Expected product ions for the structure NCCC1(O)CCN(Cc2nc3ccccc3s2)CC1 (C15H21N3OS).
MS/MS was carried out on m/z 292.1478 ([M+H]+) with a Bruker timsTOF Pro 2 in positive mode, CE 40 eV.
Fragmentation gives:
above 30% of base peak at m/z 98.0971	110.0968	148.0221.
5-30% at m/z 96.0815	114.0919	127.1232	128.1082	139.1234	157.1343	177.0488.
below 5% at m/z 81.0702	84.0818	136.0222.
CCS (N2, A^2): 170.6
